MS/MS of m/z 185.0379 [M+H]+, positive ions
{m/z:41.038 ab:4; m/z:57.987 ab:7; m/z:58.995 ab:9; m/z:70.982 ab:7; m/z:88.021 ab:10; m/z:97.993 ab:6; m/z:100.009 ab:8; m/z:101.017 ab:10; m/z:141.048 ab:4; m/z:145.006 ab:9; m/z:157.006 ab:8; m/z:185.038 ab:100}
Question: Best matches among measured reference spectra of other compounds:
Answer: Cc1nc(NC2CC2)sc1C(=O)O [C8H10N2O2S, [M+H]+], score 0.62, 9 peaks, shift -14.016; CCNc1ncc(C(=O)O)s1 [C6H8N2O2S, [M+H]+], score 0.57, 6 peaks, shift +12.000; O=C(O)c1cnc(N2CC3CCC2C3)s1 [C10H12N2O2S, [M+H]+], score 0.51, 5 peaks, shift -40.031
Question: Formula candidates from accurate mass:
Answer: C7H8N2O2S (-0.1 ppm), C5H2F2N6 (-1.5 ppm), C6H10ClFO3 (+2.0 ppm), C7H5F5 (-2.8 ppm); 5 CHNOPSFCl formulas within 5 ppm
Question: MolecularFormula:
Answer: C7H8N2O2S
Question: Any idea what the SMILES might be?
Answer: s1c(C(=O)O)cnc1NC1CC1
Question: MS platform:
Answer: Orbitrap ID-X, MSn scans merged into one pseudo-MS2
Question: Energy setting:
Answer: NCE 20/40/45/60 merged
